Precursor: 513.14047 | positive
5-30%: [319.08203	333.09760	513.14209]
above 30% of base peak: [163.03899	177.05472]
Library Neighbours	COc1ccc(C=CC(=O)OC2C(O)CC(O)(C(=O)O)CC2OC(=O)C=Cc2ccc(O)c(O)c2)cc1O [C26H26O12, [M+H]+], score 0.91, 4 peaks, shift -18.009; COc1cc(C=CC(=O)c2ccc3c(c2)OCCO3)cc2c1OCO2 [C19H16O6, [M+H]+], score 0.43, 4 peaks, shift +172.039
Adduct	[M+H-H2O]+
Candidate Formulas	C17H24Cl2F4N10O (-1.9 ppm), C26H26O12 (+2.5 ppm), C23H24ClFN8O2S (+4.2 ppm), C16H23F4N8O6P (+4.4 ppm); 292 CHNOPSFCl formulas within 5 ppm
Formula	C26H26O12
Fragments	333.09760 C17H17O7+, 319.08203 C16H15O7+, 177.05472 C10H9O3+, 163.03899 C9H7O3+
Rdbe	14
Np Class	Shikimates and Phenylpropanoids > Phenylpropanoids (C6-C3)
Groups	carboxylic acid, ester, phenol, alcohol, methoxy, benzene ring
Smiles	COc1cc(C=CC(=O)OC2CC(O)(C(=O)O)CC(O)C2OC(=O)C=Cc2ccc(O)c(O)c2)ccc1O
Name	4-Caffeoyl-5-feruloylquinic acid
Reported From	Coffea canephora
Instrument	Orbitrap ID-X
Collision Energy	NCE 20
